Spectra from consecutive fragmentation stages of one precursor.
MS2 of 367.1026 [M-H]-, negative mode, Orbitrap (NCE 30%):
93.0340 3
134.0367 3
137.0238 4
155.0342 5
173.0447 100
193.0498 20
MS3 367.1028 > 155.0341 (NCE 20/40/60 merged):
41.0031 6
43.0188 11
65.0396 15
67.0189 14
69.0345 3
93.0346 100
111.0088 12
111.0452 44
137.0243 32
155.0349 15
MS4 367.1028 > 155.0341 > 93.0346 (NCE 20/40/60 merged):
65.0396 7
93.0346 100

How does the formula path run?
C17H19O9- -(C10H12O5)-> C7H7O4- -(CH2O3)-> C6H5O-
Assigned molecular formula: C17H20O9. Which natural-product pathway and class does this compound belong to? Shikimates and Phenylpropanoids > Phenylpropanoids (C6-C3) > Cinnamic acids and derivatives. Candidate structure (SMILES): Oc1ccc(C=CC(=O)OC2C(O)CC(O)(C(=O)O)CC2O)cc1OC. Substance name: 4-Feruloylquinic acid.
